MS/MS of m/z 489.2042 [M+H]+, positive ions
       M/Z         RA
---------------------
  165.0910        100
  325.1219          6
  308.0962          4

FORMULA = C26H25FN6O3
RDBE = 17
GROUPS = amide; methoxy; benzene ring; pyrazole; aryl fluoride
SMILES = COc1ccc(C(C)NC(=O)CCc2nnc3c4cc(-c5ccc(F)cc5)nn4ccn23)cc1OC
INSTRUMENT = Orbitrap ID-X
COLLISION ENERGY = 30% (normalized)
